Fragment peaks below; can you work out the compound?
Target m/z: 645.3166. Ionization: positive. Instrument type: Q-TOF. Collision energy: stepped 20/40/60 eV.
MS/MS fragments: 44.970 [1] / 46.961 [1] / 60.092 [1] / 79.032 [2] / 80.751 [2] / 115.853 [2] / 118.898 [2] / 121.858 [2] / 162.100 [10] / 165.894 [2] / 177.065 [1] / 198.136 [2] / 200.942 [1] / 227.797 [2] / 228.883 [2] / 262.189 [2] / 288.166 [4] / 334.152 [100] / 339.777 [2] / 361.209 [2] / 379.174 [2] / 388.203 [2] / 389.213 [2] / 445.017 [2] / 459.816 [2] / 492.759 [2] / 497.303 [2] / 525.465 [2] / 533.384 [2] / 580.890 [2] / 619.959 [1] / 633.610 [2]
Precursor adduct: [2M+Na]+. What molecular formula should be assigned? C18H21N3O2. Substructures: amide; benzene ring. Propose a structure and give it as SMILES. Cc1ccccc1CCNC(=O)Cn1nc(C2CC2)ccc1=O.
